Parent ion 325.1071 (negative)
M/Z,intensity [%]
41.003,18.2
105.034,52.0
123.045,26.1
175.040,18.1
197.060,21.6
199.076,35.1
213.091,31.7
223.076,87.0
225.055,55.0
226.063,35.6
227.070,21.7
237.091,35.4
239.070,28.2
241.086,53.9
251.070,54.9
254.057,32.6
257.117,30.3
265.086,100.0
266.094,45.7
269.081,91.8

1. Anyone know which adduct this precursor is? [M-H]-
2. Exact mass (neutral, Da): 326.1154
3. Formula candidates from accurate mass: C9H16F2N6O5 (-2.0 ppm), C10H17F3N6OS (+2.2 ppm), C19H18O5 (-3.2 ppm), C10H20F2N6S2 (-4.7 ppm); 32 CHNOPSFCl formulas within 5 ppm
4. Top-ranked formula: C19H18O5
5. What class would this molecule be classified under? Phenylpropanoids and polyketides > Depsides and depsidones
6. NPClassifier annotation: Polyketides / Aromatic polyketides / Depsidones
7. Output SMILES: CC=C(C)c1cc(O)c(C)c2c1Oc1cc(O)cc(C)c1C(=O)O2
8. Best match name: Unguinol
9. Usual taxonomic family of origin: Trichocomaceae
10. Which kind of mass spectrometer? Orbitrap ID-X
11. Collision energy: NCE 60
